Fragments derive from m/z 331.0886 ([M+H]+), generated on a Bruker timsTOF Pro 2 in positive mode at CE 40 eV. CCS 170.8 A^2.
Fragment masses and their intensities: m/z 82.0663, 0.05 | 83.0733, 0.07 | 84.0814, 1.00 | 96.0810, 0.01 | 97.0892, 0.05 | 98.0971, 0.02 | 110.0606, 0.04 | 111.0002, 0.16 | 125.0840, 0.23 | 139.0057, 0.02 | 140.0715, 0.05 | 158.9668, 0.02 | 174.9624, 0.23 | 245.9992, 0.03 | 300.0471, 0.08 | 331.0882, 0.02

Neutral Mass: 330.0805
Fragments: 300.0471 C13H15ClNO3S+; 174.9624 C6H4ClO2S+; 125.0840 C7H11NO+; 111.0002 C6H4Cl+; 84.0814 C5H10N+
Formula: C14H19ClN2O3S
Groups: amide; secondary amine; benzene ring; piperidine; aryl chloride
Smiles: c1cc(Cl)ccc1S(=O)(=O)CC(=O)N1CCCC(NC)C1
